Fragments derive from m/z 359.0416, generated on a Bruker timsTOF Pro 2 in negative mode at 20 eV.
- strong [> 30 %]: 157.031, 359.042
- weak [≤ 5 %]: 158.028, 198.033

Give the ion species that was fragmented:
[M-H]-
Monoisotopic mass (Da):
360.0481
Formula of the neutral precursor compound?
C13H17ClN4O2S2
Structure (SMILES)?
CCCn1c(O)nnc1SCC(=O)N(C)Cc1ccc(Cl)s1
